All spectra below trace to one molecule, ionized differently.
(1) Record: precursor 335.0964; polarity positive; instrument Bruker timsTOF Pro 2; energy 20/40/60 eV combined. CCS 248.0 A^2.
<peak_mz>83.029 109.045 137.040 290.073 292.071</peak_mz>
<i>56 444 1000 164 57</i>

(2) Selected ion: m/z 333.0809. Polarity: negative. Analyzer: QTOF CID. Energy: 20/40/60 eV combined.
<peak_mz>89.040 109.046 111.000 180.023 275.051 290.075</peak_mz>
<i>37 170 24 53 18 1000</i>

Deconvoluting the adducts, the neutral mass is 334.0891 from 335.0964 as [M+H]+, 334.0882 from 333.0809 as [M-H]-.
Q: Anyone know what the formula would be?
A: C17H16ClFN2O2
Q: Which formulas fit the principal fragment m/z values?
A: from the [M-H]- precursor, 290.075 C16H14ClFNO-, 180.023 C9H7ClNO-, 109.046 C7H6F-, 89.040 C7H5-
Q: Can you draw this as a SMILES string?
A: Cc1ccc(F)cc1C(=O)NC(C)(C(N)=O)c1cccc(Cl)c1
Q: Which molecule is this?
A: 2-(3-chlorophenyl)-2-[(5-fluoro-2-methylphenyl)formamido]propanamide
